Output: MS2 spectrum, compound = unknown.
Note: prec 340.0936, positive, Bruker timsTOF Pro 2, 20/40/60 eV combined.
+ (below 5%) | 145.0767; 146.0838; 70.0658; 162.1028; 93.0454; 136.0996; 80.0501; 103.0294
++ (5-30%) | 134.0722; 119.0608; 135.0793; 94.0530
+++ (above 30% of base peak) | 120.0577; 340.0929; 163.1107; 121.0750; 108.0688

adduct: [M+H]+
formula: C15H15F2N3O2S
smiles: O=S(=O)(Nc1cccnc1N1CCCC1)c1cc(F)ccc1F
